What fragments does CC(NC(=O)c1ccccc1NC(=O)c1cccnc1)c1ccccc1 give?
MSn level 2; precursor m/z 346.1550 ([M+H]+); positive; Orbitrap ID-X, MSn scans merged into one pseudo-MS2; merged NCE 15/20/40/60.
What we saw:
ProductMz INTENSITY assignment
51.023 15
78.034 37 C5H4N+
79.041 3 C5H5N+
79.054 3 C6H7+
90.034 12 C6H4N+
95.049 4
105.070 18 C8H9+
106.028 37 C6H4NO+
122.096 6 C8H12N+
146.023 17 C8H4NO2+
225.066 100 C13H9N2O2+
346.155 3 C21H20N3O2+
